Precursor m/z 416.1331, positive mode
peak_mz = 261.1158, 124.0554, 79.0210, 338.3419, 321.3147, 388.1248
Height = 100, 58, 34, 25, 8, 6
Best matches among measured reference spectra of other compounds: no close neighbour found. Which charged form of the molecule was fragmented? [M+H]+. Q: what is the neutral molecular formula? C22H22FNO4S. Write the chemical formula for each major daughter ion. 124.0554 C7H7FN+. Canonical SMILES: c1(F)ccc(N(CC(O)COc2ccccc2)S(=O)(=O)c2ccc(C)cc2)cc1. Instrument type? Orbitrap ID-X. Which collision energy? NCE 20.
